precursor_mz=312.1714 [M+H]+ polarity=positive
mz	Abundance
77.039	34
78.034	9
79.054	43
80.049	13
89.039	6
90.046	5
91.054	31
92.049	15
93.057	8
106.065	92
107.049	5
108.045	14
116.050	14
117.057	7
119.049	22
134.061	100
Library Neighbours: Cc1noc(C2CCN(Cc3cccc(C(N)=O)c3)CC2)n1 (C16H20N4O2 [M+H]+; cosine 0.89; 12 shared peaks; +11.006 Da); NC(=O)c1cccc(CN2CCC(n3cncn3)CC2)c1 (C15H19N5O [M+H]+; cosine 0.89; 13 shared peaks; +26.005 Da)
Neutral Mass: 311.1634
Candidate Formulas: C18H21N3O2 (+2.4 ppm), C13H27FNO4P (-6.6 ppm), C11H26FN5S2 (+8.9 ppm); 24 CHNOPSFCl formulas within 10 ppm
Formula: C18H21N3O2
Diagnostic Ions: 91.054 = benzyl/tropylium, 77.039 = phenyl
Smiles: NC(=O)c1cccc(CNC2CCCOC2c2ccncc2)c1
Instrument: Bruker timsTOF Pro 2
Collision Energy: 60 eV
Ccs: 165.3
